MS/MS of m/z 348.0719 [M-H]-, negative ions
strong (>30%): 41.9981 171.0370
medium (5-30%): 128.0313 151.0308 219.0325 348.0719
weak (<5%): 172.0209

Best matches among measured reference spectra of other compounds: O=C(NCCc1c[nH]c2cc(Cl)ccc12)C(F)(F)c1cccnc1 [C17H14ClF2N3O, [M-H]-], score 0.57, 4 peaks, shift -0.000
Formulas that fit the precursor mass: C10H22ClFN3O3PS (-0.1 ppm), C17H14ClF2N3O (-0.5 ppm), C12H20ClN5OS2 (-1.7 ppm), C17H16FNO4S (+2.2 ppm); 49 CHNOPSFCl formulas within 5 ppm
Provide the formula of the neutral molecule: C17H14ClF2N3O
Loss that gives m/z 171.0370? C10H8ClN
Compound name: N-[2-(5-chloro-1H-indol-3-yl)ethyl]-2,2-difluoro-2-(pyridin-3-yl)acetamide
Compound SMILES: O=C(NCCc1c[nH]c2ccc(Cl)cc12)C(F)(F)c1cccnc1
Which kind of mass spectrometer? Orbitrap ID-X
Collision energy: NCE 30
